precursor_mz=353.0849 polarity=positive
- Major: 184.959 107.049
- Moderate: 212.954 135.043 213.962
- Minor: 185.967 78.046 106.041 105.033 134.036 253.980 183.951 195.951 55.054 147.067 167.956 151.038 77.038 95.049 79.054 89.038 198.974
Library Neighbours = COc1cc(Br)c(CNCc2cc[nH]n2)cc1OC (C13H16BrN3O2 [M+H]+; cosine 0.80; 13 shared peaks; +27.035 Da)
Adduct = [M+H]+
Neutral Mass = 352.0786
Formula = C16H21BrN2O2
Fragments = 212.954 C8H6BrO2+, 184.959 C7H6BrO+, 107.049 C7H7O+
Smiles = C1CCCC(NCc2cc(Br)c(OCC#N)c(OC)c2)C1
Instrument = Orbitrap ID-X
Collision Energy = NCE 60%
